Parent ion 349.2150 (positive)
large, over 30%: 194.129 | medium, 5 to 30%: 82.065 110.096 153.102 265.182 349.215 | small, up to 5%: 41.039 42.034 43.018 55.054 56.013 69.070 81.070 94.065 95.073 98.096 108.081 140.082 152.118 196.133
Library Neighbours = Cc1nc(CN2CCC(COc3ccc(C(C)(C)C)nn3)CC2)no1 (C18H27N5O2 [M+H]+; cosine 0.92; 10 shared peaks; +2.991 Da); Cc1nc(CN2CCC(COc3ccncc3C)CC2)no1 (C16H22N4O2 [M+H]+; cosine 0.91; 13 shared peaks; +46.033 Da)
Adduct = [M+H]+
Neutral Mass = 348.2074
Formula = C17H25FN6O
Smiles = n1c(CN2CCC(CN(C)c3ncnc(CC)c3F)CC2)noc1C
Instrument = Orbitrap ID-X, MSn scans merged into one pseudo-MS2
Collision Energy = stepped or merged NCE 20/30/40/60
